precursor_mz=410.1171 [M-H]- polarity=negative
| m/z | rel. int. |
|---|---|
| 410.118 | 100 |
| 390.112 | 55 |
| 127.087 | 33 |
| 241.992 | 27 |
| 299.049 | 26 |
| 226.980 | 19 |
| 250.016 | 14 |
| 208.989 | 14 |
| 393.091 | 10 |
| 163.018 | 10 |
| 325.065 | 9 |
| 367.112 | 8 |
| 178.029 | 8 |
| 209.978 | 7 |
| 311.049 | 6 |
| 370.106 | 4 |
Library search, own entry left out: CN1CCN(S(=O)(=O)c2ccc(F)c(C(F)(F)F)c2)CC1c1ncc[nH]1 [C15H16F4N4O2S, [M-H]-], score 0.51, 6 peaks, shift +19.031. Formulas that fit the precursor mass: C16H21F4N3O3S (+1.0 ppm), C17H24ClF2NO6 (-4.0 ppm), C11H19ClF5N7O2 (+8.5 ppm), C14H23FN3O8P (+9.0 ppm); 182 CHNOPSFCl formulas within 10 ppm. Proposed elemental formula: C16H21F4N3O3S. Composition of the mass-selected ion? C16H20F4N3O3S-. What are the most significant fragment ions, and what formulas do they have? 393.091 C16H17F4N2O3S-; 390.112 C16H19F3N3O3S-; 367.112 C15H19F4N2O2S-; 325.065 C12H13F4N2O2S-; 250.016 C9H7F3NO2S-; 208.989 C7H4F3O2S-; 163.018 C7H3F4-; 127.087 C6H11N2O-. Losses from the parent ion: H3N (ammonia) to 393.091; FH (hydrogen fluoride) to 390.112; CHNO (isocyanic acid) to 367.112. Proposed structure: NC(=O)C1CCCN(CCCNS(=O)(=O)c2ccc(F)c(C(F)(F)F)c2)C1. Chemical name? 1-{3-[4-fluoro-3-(trifluoromethyl)benzenesulfonamido]propyl}piperidine-3-carboxamide. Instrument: Bruker timsTOF Pro 2. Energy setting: 40 eV. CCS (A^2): 187.1.
